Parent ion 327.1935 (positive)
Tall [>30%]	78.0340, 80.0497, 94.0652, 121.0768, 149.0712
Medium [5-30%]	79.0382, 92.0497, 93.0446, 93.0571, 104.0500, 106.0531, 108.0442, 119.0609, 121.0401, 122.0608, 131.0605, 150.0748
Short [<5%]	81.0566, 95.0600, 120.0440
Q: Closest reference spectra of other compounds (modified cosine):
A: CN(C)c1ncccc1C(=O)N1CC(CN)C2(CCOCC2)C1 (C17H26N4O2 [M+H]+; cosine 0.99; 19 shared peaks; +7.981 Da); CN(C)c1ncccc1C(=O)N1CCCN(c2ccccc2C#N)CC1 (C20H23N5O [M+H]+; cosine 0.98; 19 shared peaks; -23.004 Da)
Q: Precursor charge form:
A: [M+H]+
Q: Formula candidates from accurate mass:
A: C15H31ClO5 (+0.7 ppm), C17H22N6O (+2.2 ppm), C12H22F4N6 (+6.2 ppm); 33 CHNOPSFCl formulas within 10 ppm
Q: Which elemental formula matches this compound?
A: C17H22N6O
Q: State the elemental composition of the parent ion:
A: C17H23N6O+
Q: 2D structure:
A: CN(C)c1ncccc1C(=O)N1CCCN(c2cccnn2)CC1
Q: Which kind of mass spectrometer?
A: Bruker timsTOF Pro 2
Q: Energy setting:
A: 60 eV
Q: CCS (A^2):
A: 165.5
